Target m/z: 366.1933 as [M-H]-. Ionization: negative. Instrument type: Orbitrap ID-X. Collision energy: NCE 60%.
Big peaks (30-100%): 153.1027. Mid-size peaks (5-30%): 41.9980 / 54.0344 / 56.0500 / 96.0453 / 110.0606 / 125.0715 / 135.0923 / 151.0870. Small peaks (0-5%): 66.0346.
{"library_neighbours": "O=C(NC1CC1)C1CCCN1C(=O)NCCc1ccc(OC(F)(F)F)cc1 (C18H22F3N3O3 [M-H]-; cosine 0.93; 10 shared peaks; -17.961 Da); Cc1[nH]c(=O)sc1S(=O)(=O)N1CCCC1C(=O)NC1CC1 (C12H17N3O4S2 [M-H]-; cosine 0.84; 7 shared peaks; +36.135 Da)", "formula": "C20H25N5O2", "fragments": "153.1027 C8H13N2O-; 151.0870 C8H11N2O-; 125.0715 C6H9N2O-; 110.0606 C6H8NO-; 54.0344 C3H4N-", "groups": "amide, urea, benzene ring, pyrrolidine, pyrazole", "smiles": "c1(Cn2cc(CNC(=O)N3CCCC3C(=O)NC3CC3)cn2)ccccc1"}
